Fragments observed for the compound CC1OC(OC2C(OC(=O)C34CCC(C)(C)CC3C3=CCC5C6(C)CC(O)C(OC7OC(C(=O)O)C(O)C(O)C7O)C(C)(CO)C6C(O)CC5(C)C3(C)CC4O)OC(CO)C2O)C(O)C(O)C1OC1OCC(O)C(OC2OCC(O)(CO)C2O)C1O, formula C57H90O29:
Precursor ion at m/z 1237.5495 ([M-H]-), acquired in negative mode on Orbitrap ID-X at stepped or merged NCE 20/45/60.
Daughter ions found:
m/z & abundance & label \\
71.0135 & 545 & C3H3O2- \\
72.9928 & 102 & C2HO3- \\
73.0290 & 111 & C3H5O2- \\
75.0084 & 583 & C2H3O3- \\
85.0292 & 799 & C4H5O2- \\
87.0085 & 171 & C3H3O3- \\
89.0242 & 176 & C3H5O3- \\
99.0086 & 215 & C4H3O3- \\
113.0242 & 1000 & C5H5O3- \\
115.0398 & 125 & C5H7O3- \\
131.0345 & 203 & C5H7O4- \\
143.0347 & 132 & C6H7O4- \\
157.0137 & 124 & C6H5O5- \\
175.0242 & 135 & C6H7O6- \\
331.1891 & 102 &  \\
337.1106 & 132 &  \\
391.2995 & 161 &  \\
